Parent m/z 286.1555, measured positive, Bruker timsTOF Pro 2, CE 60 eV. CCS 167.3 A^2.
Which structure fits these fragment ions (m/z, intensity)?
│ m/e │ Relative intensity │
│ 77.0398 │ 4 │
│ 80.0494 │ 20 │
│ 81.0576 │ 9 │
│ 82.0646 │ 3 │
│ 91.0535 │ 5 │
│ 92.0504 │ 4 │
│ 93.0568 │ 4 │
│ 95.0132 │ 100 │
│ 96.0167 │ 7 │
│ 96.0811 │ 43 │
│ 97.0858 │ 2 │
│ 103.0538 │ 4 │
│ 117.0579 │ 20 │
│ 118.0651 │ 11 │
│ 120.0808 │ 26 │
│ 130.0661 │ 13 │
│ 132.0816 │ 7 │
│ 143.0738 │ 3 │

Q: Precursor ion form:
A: [M+H]+
Q: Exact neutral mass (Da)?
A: 285.1477
Q: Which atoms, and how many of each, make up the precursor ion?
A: C16H20N3O2+
Q: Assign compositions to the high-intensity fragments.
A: 120.0808 C8H10N+, 96.0811 C6H10N+, 95.0132 C5H3O2+
Q: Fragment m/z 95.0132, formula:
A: C5H3O2+
Q: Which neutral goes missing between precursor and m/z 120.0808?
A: C8H10N2O2
Q: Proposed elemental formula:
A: C16H19N3O2
Q: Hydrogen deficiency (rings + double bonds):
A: 9
Q: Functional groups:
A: amide, tertiary amine, pyridine, pyrrolidine, furan
Q: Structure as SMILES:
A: c1(C(=O)NCC2CCN(C)C2c2cccnc2)ccco1
